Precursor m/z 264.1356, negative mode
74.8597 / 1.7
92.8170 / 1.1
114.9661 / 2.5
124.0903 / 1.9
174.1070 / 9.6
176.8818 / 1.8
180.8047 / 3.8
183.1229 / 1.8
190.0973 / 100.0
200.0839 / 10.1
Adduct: [M-H]-
Candidate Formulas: C13H19N3O3 (+0.9 ppm), C11H21F2N3S (+1.7 ppm), C10H20FN3O4 (-3.4 ppm), C7H20N7O2P (+4.8 ppm); 10 CHNOPSFCl formulas within 10 ppm
Formula: C13H19N3O3
Precursor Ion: C13H18N3O3-
Fragments: 200.0839 C11H10N3O-, 190.0973 C10H12N3O-
Groups: ester; amide; pyrazole
Smiles: C1CCCC(NC(=O)c2cc[nH]n2)(C(=O)OCC)C1
Instrument: Bruker timsTOF Pro 2
Collision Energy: 40 eV
Ccs: 172.1
